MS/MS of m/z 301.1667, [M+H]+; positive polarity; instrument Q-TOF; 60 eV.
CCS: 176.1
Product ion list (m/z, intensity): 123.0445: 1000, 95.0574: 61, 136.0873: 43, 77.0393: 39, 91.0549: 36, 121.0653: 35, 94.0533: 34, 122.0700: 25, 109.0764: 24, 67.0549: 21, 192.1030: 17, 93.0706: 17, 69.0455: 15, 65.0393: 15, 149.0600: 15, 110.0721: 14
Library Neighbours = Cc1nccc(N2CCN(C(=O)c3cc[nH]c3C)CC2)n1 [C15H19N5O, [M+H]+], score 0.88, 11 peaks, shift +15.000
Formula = C16H20N4O2
Fragments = 136.0873 C7H10N3+; 123.0445 C7H7O2+; 94.0533 C5H6N2+; 77.0393 C6H5+
Smiles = Cc1nccc(N2CCN(C(=O)c3c(C)coc3C)CC2)n1
Name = 4-[4-(2,4-dimethylfuran-3-carbonyl)piperazin-1-yl]-2-methylpyrimidine
